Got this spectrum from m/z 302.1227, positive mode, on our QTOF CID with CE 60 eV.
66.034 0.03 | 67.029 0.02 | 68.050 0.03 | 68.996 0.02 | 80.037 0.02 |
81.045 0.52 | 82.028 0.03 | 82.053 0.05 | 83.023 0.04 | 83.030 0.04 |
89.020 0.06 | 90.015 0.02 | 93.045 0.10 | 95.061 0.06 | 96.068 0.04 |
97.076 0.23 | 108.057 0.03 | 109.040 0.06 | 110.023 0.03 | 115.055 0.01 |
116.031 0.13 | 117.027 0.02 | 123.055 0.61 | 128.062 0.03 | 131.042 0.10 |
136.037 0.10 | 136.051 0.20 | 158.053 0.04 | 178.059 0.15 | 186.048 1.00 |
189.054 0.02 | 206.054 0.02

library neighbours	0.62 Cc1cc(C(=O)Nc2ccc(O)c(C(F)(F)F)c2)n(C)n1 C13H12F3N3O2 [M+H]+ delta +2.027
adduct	[M+H]+
candidate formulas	C14H18ClF2N3 (-1.0 ppm), C12H14F3N5O (+1.3 ppm), C12H17F2N5S (-6.1 ppm), C9H18F3N5OS (-9.9 ppm); 33 CHNOPSFCl formulas within 10 ppm
formula	C12H14F3N5O
precursor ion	C12H15F3N5O+
fragments	186.048 C7H6F2N3O+; 136.051 C6H6N3O+; 123.055 C6H7N2O+; 97.076 C5H9N2+; 81.045 C4H5N2+
name	N-[1,4-dimethyl-3-(trifluoromethyl)-1H-pyrazol-5-yl]-1,3-dimethyl-1H-pyrazole-5-carboxamide
smiles	Cc1cc(C(=O)Nc2c(C)c(C(F)(F)F)nn2C)n(C)n1
